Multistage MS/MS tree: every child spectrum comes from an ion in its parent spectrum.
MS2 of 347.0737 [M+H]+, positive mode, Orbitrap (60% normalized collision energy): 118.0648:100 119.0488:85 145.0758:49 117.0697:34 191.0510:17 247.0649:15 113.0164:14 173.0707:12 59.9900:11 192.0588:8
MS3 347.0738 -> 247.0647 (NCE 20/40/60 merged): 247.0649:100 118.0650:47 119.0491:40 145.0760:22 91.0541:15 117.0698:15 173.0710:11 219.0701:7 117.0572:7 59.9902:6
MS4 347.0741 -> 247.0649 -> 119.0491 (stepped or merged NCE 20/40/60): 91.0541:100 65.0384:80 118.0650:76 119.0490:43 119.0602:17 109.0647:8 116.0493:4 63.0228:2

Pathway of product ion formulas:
C14H15N6OS2+ -(C3H4N2S)-> C11H11N4OS+
Formula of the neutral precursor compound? C14H14N6OS2. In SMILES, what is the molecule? n1(N)c(SCC(=O)Nc2nccs2)nnc1-c1ccc(C)cc1.
